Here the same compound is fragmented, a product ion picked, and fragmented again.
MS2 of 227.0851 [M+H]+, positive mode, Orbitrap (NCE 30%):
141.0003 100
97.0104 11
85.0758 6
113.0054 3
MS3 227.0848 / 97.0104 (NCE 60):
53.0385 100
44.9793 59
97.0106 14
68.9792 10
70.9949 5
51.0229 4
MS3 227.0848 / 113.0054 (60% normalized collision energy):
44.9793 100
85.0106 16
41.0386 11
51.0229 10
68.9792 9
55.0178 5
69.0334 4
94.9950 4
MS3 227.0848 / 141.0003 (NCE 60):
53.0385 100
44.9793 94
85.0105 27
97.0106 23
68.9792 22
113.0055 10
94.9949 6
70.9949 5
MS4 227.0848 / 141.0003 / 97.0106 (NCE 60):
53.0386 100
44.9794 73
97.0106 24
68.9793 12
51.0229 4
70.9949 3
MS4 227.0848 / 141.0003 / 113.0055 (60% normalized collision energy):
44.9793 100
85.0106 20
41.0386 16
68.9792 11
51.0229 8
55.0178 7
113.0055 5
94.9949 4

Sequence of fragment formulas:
C10H15N2O2S+, minus C5H10N2O2 gives C5H5S+
C10H15N2O2S+, minus C5H10N2O gives C5H5OS+
C10H15N2O2S+, minus C4H10N2 gives C6H5O2S+, minus CO2 gives C5H5S+
C10H15N2O2S+, minus C4H10N2 gives C6H5O2S+, minus CO gives C5H5OS+
Formula: C10H14N2O2S
Smiles: O=C(O)c1ccc(CN2CCNCC2)s1
